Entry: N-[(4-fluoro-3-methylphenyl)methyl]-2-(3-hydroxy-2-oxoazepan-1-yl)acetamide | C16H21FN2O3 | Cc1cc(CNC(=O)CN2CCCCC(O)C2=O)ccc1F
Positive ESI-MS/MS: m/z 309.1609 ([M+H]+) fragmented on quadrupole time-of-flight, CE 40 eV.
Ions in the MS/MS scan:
productMz <- c(70.066, 81.060, 85.065, 94.066, 96.082, 114.092, 123.061, 142.087, 170.082)
intensity <- c(9, 2, 9, 2, 6, 100, 23, 31, 6)
annotation <- c("C4H8N+", NA, "C5H9O+", NA, "C6H10N+", "C6H12NO+", "C8H8F+", "C7H12NO2+", "C8H12NO3+")
